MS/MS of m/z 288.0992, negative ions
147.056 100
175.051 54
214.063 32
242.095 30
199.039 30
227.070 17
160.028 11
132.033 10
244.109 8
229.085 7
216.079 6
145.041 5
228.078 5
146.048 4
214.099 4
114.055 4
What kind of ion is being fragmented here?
[M-H]-
What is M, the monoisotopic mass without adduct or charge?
289.1063
Which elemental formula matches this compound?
C14H15N3O4
Structure, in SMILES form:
Cn1c(=O)[nH]c2ccc(C(=O)N3CCCC3C(=O)O)cc21
Compound:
(2S)-1-(3-methyl-2-oxo-2,3-dihydro-1H-1,3-benzodiazole-5-carbonyl)pyrrolidine-2-carboxylic acid
Instrument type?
Bruker timsTOF Pro 2
CE:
40 eV
CCS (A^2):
167.7
